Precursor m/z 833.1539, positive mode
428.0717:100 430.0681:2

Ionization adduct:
[2M+Na]+
Deduce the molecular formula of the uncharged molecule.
C18H19N3O4S2
Which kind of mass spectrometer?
Bruker timsTOF Pro 2
Which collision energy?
20/40/60 eV combined
Collision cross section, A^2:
288.8
